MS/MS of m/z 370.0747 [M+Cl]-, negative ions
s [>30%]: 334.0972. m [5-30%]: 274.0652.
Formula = C14H17N5O3S
Fragments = 334.0972 C14H16N5O3S-
Groups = ester; amide; methoxy; thioether; benzene ring
Smiles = COC(=O)C(CCSC)NC(=O)c1ccc(-n2cnnn2)cc1
Instrument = Orbitrap ID-X
Collision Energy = NCE 20
